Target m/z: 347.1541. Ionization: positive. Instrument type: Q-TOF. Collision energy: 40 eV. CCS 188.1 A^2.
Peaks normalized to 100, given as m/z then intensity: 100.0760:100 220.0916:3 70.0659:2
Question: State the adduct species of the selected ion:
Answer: [M+H]+
Question: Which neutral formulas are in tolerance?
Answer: C17H19F5N2 (0.0 ppm), C17H22N4O2S (+1.4 ppm), C14H29ClFO4P (-2.2 ppm); 69 CHNOPSFCl formulas within 10 ppm
Question: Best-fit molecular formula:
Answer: C17H22N4O2S
Question: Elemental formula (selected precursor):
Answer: C17H23N4O2S+
Question: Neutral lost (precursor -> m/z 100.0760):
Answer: C12H13N3OS
Question: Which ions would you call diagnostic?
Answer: 100.0760 = methylene-morpholinium
Question: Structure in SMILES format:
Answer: CCC(c1ccccc1)c1nnc(NC(=O)CN2CCOCC2)s1
